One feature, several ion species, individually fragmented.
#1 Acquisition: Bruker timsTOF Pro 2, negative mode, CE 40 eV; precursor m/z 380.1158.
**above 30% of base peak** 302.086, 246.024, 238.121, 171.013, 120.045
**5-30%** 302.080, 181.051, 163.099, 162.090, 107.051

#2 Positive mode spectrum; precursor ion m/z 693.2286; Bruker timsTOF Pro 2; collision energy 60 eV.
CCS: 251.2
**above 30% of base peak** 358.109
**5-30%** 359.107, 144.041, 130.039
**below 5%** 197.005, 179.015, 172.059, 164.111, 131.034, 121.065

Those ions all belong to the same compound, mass 335.1176 from 380.1158 as [M+HCOO]-, 335.1197 from 693.2286 as [2M+Na]+.
Which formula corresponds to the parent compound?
C17H21NO4S
Key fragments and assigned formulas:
from the [M+HCOO]- precursor, 302.086 C16H16NO3S-; 246.024 C12H8NO3S-; 171.013 C7H7O3S-; 120.045 C7H6NO-; 107.051 C7H7O-
Structure, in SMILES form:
COc1ccccc1S(=O)(=O)N(CC(C)C)c1cccc(O)c1
